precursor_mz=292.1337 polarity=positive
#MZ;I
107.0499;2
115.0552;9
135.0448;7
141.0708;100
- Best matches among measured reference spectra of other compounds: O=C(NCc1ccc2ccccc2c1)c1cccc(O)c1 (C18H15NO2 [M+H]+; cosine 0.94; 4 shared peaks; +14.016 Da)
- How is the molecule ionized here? [M+H]+
- State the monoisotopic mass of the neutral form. 291.1259
- Neutral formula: C19H17NO2
- Write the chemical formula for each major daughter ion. 141.0708 C11H9+, 135.0448 C8H7O2+
- From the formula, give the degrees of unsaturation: 12
- Putative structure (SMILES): C(NC(=O)c1ccc(C)c(O)c1)c1ccc2ccccc2c1
- Which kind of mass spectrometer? Bruker timsTOF Pro 2
- Energy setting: 40 eV
- Collision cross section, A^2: 174.9
